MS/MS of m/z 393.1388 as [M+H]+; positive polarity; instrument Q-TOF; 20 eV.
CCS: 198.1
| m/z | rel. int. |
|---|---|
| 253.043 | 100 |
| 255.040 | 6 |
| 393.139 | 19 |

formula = C21H20N4O2S
precursor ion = C21H21N4O2S+
smiles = O=C1NCC2C1CCCN2C(=O)c1cn(-c2ccccc2)nc1-c1cccs1
name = (4aR,7aS)-1-[1-phenyl-3-(thiophen-2-yl)-1H-pyrazole-4-carbonyl]-octahydro-1H-pyrrolo[3,4-b]pyridin-5-one
